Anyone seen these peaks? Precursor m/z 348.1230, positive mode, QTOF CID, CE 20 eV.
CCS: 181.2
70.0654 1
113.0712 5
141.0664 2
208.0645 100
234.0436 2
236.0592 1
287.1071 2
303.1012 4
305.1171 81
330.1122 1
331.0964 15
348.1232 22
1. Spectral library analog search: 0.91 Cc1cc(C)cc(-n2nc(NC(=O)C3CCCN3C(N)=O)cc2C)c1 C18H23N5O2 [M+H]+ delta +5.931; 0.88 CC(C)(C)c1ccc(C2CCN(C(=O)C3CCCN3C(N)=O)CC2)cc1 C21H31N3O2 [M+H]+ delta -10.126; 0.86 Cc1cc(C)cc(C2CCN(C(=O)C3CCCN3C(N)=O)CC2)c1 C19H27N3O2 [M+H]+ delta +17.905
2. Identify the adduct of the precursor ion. [M+H]+
3. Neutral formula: C16H18ClN5O2
4. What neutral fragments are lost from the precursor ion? H3N (ammonia) to 331.0964; CHNO (isocyanic acid) to 305.1171
5. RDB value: 10
6. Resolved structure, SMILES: Cc1cc(NC(=O)C2CCCN2C(N)=O)nn1-c1ccccc1Cl
